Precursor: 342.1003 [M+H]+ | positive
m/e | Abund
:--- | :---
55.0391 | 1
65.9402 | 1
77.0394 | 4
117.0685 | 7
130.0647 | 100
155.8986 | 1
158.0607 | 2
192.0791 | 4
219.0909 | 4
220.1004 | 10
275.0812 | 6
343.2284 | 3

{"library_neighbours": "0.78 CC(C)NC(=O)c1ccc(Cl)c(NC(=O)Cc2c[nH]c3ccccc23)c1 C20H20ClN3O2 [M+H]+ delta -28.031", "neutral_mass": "341.0931", "candidate_formulas": "C18H16ClN3O2 (-0.2 ppm), C11H15F4N5OS (-0.9 ppm), C11H21ClF4NO2P (-1.3 ppm), C11H18F2N3O5P (-6.4 ppm), C13H22ClFNO4P (-8.4 ppm); 77 CHNOPSFCl formulas within 10 ppm", "formula": "C18H16ClN3O2", "precursor_ion": "C18H17ClN3O2+", "fragments": "275.0812 C17H11N2O2+, 219.0909 C15H11N2+, 130.0647 C9H8N+, 77.0394 C6H5+", "groups": "amide; benzene ring; indole; aryl chloride", "smiles": "CNC(=O)c1ccc(Cl)c(NC(=O)Cc2c[nH]c3ccccc23)c1", "instrument": "Bruker timsTOF Pro 2", "collision_energy": "40 eV", "ccs": "198.3"}
